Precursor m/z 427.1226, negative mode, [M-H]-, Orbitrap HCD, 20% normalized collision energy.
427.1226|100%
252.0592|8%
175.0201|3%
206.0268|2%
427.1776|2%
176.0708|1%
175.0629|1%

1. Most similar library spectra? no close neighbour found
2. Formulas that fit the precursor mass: C13H20ClF3N8O3 (-0.1 ppm), C11H25ClN10O2S2 (+1.6 ppm), C24H20N4O2S (-1.9 ppm), C13H22F6N4O3S (-4.2 ppm); 122 CHNOPSFCl formulas within 5 ppm
3. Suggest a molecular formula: C24H20N4O2S
4. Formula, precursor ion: C24H19N4O2S-
5. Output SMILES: CC(=O)Nc1ccc(C(=O)CSc2nnc(-c3ccccc3)n2-c2ccccc2)cc1
6. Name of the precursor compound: N-(4-{[(4,5-diphenyl-4H-1,2,4-triazol-3-yl)sulfanyl]acetyl}phenyl)acetamide
